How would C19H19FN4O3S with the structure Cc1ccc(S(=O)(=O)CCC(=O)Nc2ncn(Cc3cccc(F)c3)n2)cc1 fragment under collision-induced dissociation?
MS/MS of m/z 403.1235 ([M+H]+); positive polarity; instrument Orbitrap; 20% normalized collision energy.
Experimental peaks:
low abundance: [109.045 [C7H6F+]]
less abundant: [211.042 [C10H11O3S+], 403.123 [C19H20FN4O3S+]]
abundant: [139.021 [C7H7OS+], 193.088 [C9H10FN4+], 247.099 [C12H12FN4O+]]
